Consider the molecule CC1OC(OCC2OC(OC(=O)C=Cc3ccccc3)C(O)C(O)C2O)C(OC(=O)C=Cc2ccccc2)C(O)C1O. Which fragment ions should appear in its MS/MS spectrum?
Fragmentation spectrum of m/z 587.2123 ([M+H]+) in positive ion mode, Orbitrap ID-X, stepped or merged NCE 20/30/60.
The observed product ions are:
277.1076 <38> 259.0966 <36> 131.0489 <100> 111.0437 <2> 103.0539 <28>
